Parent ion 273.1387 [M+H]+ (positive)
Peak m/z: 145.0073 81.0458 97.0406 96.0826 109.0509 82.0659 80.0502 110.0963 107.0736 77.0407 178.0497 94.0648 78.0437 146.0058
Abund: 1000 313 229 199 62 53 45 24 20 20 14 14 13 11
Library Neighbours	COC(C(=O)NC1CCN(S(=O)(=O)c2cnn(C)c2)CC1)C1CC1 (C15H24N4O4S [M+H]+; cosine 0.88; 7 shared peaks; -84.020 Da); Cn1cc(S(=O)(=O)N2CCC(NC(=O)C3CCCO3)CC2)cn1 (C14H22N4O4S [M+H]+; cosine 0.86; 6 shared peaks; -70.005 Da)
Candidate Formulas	C6H15F3N8O (-2.5 ppm), C11H20N4O2S (+2.7 ppm), C13H21ClN2O2 (+8.3 ppm), C14H22FO2P (-10.0 ppm); 17 CHNOPSFCl formulas within 10 ppm
Formula	C11H20N4O2S
Fragments	145.0073 C4H5N2O2S+, 96.0826 C6H10N+, 81.0458 C4H5N2+
Smiles	CC(N)C1CCCN(S(=O)(=O)c2cnn(C)c2)C1
Name	1-{1-[(1-methyl-1H-pyrazol-4-yl)sulfonyl]piperidin-3-yl}ethan-1-amine
Instrument	Bruker timsTOF Pro 2
Collision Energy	60 eV
Ccs	161.6
